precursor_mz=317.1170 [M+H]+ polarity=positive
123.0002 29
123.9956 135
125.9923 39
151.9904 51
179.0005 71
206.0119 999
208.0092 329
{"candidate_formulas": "C16H17ClN4O (+2.0 ppm), C11H22F2N2O2S2 (+2.0 ppm), C8H15F3N6O4 (-3.0 ppm), C9H14ClFN10 (+6.9 ppm); 61 CHNOPSFCl formulas within 10 ppm", "formula": "C16H17ClN4O", "fragments": "206.0119 C9H5ClN3O+, 151.9904 C7H3ClNO+, 123.9956 C6H3ClN+", "groups": "amide; benzene ring; pyrrolidine; aryl chloride", "smiles": "O=C(c1cc(Cl)ccc1-n1cncn1)N1CC2CCCC2C1", "instrument": "Bruker timsTOF Pro 2", "collision_energy": "40 eV", "ccs": "170.9"}
